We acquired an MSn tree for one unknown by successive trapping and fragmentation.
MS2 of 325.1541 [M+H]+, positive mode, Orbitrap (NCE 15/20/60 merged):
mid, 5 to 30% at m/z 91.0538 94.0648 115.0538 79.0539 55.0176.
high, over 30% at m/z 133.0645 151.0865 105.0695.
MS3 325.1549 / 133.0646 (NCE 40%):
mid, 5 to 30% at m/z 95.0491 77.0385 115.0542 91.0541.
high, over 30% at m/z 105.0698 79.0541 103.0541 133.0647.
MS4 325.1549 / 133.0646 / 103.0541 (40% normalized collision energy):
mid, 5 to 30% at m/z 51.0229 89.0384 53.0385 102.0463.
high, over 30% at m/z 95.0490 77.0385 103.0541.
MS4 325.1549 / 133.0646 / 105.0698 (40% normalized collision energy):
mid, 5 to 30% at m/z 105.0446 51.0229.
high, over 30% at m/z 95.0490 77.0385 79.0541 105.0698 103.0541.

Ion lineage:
C19H21N2O3+, minus C10H12N2O2 gives C9H9O+, minus CH2O gives C8H7+
C19H21N2O3+, minus C10H12N2O2 gives C9H9O+, minus CO gives C8H9+
FORMULA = C19H20N2O3
SMILES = c1ccc2c(c1)CCOC2CC(=O)Nc1cccc(C(=O)NC)c1
